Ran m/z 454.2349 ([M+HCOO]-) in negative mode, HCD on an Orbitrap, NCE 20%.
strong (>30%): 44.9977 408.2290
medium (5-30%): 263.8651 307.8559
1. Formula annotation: C24H31N3O3
2. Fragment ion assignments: 408.2290 C24H30N3O3-
3. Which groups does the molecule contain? amide, methoxy, tertiary amine, benzene ring, piperidine
4. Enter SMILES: COc1ccc(CCNC(=O)C2CCN(CC(=O)Nc3ccc(C)cc3)CC2)cc1
